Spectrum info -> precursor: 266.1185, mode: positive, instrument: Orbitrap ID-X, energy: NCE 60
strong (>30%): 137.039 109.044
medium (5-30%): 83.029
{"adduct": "[M+H]+", "formula": "C14H16FNO3", "precursor_ion": "C14H17FNO3+", "fragments": "137.039 C8H6FO+, 109.044 C7H6F+", "smiles": "Cc1ccc(C(=O)N2CCC(C)(C(=O)O)C2)c(F)c1", "name": "1-(2-fluoro-4-methylbenzoyl)-3-methylpyrrolidine-3-carboxylic acid"}
